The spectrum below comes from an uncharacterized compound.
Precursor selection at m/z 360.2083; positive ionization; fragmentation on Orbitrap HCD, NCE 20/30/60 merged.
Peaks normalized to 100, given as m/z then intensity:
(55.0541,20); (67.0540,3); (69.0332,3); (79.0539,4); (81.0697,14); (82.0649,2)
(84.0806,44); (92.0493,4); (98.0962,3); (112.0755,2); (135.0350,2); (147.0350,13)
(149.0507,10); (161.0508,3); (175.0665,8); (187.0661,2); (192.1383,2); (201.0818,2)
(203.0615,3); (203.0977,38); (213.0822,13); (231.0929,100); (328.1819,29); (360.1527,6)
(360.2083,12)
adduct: [M+H]+
fragments: 328.1819 C19H23FN3O+, 231.0929 C13H12FN2O+, 213.0822 C13H10FN2+, 203.0977 C12H12FN2+, 147.0350 C8H4FN2+, 84.0806 C5H10N+, 81.0697 C6H9+, 55.0541 C4H7+
neutral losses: CH4O (methanol) to 328.1819
formula: C20H26FN3O2
smiles: COC1CCCC1CNC(=O)C1CCN(c2ccc(C#N)cc2F)CC1
